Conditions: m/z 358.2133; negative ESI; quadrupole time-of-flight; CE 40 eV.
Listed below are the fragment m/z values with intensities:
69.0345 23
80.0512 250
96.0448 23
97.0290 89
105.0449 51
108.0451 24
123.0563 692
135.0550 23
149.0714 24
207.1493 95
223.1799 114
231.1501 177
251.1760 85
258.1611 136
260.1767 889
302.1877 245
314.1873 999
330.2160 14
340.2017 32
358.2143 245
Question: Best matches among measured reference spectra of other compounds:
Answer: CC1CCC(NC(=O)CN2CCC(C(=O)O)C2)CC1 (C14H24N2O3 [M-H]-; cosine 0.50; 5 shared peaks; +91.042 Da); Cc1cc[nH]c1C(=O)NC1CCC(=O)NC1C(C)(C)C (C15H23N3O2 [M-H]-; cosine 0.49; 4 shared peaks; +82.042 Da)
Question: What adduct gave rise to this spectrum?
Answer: [M-H]-
Question: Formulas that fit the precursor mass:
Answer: C20H29N3O3 (-0.9 ppm), C13H29N9OS (-2.8 ppm), C18H34NO4P (-5.5 ppm), C18H26FN7 (-7.8 ppm), C16H33N5S2 (+7.9 ppm); 26 CHNOPSFCl formulas within 10 ppm
Question: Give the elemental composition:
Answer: C20H29N3O3
Question: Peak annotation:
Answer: 314.1873 C18H24N3O2-, 260.1767 C15H22N3O-, 123.0563 C6H7N2O-
Question: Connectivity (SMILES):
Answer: Cc1cc[nH]c1C(=O)N1CCC2(CC1)CC(C)N(C(=O)C1CC(O)C1)C2
